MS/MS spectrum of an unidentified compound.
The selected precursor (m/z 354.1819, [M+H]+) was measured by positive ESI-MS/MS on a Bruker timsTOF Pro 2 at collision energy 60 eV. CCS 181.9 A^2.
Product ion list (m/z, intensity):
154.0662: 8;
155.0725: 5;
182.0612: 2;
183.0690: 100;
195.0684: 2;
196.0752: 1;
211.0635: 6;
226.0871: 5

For [M+H]+ the neutral molecule weighs 354.1819 - 1.0073 = 353.1746.
Exam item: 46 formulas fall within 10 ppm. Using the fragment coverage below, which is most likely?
C13H23N9OS 0.0 ppm, 87%
C20H23N3O3 +1.9 ppm, 95%
C14H24N7O2P +4.9 ppm, 85%
C13H20FN9O2 +6.3 ppm, 94%
C15H21F2N7O -8.3 ppm, 90%
Best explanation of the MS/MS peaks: C20H23N3O3 (+1.9 ppm, RDBE 11).
With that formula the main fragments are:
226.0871 C14H12NO2+, loss of C6H12N2O
211.0635 C13H9NO2+, loss of C7H15N2O
183.0690 C12H9NO+, loss of C8H15N2O2
154.0662 C11H8N+, loss of C9H16N2O3
Annotated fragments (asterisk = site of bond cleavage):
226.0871 *C(=O)c1ccccc1Nc1ccc(OC)cc1
211.0635 *Oc1ccc(Nc2ccccc2C(*)=O)cc1
183.0690 *Oc1ccc(Nc2ccccc2*)cc1
Note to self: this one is COc1ccc(Nc2ccccc2C(=O)N2CCNC(=O)CC2C)cc1, C20H23N3O3.
